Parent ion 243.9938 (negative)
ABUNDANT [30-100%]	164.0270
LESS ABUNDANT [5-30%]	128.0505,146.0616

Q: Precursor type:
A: [M+Cl]-
Q: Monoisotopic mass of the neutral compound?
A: 209.0244
Q: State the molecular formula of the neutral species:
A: C10H8ClNO2
Q: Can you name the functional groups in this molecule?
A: carboxylic acid; benzene ring; indole; aryl chloride
Q: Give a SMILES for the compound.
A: O=C(O)Cc1cc2cc(Cl)ccc2[nH]1
Q: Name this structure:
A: 2-(5-chloro-1H-indol-2-yl)acetic acid
Q: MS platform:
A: Orbitrap ID-X
Q: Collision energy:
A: NCE 60
